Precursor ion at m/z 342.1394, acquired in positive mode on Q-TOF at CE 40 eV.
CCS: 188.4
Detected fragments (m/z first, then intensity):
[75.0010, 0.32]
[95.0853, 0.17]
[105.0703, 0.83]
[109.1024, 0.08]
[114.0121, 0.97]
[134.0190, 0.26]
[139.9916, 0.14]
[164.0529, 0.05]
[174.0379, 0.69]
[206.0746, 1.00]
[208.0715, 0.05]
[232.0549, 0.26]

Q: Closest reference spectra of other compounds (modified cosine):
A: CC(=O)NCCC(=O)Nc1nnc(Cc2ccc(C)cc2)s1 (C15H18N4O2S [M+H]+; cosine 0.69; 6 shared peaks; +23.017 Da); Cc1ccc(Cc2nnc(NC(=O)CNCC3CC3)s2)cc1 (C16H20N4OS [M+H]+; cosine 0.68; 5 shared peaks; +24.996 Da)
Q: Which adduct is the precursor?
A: [M+H]+
Q: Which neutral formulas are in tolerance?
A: C17H19N5OS (+3.2 ppm), C14H23N5OS2 (-6.7 ppm), C10H20FN5O7 (-7.5 ppm); 54 CHNOPSFCl formulas within 10 ppm
Q: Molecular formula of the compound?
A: C17H19N5OS
Q: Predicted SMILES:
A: Cc1ccc(Cc2nnc(NC(=O)NC3CCCC3C#N)s2)cc1
